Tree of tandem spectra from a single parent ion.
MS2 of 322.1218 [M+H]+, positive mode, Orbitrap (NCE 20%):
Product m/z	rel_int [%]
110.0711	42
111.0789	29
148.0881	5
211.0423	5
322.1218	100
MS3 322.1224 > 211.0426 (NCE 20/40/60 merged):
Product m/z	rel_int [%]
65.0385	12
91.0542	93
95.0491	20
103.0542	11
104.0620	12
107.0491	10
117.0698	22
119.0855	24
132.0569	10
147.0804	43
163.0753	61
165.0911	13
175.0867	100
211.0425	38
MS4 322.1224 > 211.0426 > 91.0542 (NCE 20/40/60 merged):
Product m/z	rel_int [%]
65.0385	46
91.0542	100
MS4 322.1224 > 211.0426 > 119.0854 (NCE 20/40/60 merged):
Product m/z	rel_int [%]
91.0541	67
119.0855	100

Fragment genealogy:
C15H20N3O3S+ -(C5H9N3)-> C10H11O3S+ -(C3H4O3S)-> C7H7+
C15H20N3O3S+ -(C5H9N3)-> C10H11O3S+ -(CO3S)-> C9H11+
Chemical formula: C15H19N3O3S. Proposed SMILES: CN(c1ccn(C)n1)S(=O)(=O)c1ccc2c(c1)CC(C)(C)O2.
